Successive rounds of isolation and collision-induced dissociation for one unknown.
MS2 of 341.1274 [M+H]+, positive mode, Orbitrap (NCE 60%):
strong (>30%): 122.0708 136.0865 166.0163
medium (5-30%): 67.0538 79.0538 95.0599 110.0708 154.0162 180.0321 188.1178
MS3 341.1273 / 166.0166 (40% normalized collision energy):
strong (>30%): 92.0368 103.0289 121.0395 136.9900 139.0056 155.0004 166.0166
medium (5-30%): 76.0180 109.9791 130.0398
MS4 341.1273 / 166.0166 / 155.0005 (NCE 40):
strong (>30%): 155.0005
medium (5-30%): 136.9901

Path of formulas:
C17H18ClN6+, minus C10H13N3 gives C7H5ClN3+
- Empirical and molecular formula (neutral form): C17H17ClN6
- Can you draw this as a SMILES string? Cc1ccnc(N2CC3CN(c4ncc(C#N)cc4Cl)CC3C2)n1
